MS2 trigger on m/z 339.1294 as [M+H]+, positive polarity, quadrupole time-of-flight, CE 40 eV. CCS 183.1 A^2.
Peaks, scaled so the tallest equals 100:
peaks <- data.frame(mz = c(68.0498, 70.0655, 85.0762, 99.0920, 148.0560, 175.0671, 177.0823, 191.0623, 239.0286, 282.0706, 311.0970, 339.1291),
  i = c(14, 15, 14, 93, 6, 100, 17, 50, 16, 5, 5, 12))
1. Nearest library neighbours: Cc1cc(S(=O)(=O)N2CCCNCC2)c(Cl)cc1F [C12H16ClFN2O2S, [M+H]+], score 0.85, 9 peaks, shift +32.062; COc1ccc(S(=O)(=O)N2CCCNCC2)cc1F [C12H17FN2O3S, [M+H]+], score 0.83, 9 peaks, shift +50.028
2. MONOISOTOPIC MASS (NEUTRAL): 338.1213
3. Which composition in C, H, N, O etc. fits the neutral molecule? C15H19FN4O2S
4. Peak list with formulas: 239.0286 C10H8FN2O2S+, 177.0823 C10H10FN2+, 175.0671 C10H8FN2+, 99.0920 C5H11N2+, 70.0655 C4H8N+
5. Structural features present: secondary amine, sulfonamide, benzene ring, pyrazole, aryl fluoride
6. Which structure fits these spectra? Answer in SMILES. Cc1cnn(-c2ccc(S(=O)(=O)N3CCCNCC3)cc2F)c1
